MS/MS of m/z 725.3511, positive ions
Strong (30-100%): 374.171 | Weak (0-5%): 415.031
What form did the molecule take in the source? [2M+Na]+
Give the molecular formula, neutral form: C18H21N7O
Which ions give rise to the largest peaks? 374.171 C18H21N7NaO+
Instrument: Bruker timsTOF Pro 2
Collision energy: 20 eV
CCS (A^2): 253.6
